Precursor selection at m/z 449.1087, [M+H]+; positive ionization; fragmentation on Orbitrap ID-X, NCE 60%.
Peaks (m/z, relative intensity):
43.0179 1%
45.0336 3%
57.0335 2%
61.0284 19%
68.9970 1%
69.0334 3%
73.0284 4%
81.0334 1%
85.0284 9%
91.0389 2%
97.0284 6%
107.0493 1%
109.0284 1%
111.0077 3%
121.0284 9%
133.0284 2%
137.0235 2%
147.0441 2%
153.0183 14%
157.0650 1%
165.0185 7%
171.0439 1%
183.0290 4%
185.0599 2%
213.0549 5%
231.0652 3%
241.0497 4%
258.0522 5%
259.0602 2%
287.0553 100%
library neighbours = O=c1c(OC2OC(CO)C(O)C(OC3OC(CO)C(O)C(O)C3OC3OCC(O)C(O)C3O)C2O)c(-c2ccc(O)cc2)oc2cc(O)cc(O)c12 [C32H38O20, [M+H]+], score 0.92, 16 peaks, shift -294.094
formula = C21H20O11
precursor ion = C21H21O11+
fragments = 287.0553 C15H11O6+; 258.0522 C14H10O5+; 241.0497 C14H9O4+; 165.0185 C8H5O4+; 153.0183 C7H5O4+; 97.0284 C5H5O2+; 85.0284 C4H5O2+; 61.0284 C2H5O2+
diagnostic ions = 153.0183 = flavonoid A-ring RDA ion (1,3A+)
rdbe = 12
class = Phenylpropanoids and polyketides > Flavonoids > Flavonoid glycosides
np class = Shikimates and Phenylpropanoids / Flavonoids
smiles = O=c1c(OC2OC(CO)C(O)C(O)C2O)c(-c2ccc(O)cc2)oc2cc(O)cc(O)c12
reported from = Camellia sinensis, Phaseolus vulgaris, Ginkgo biloba and others
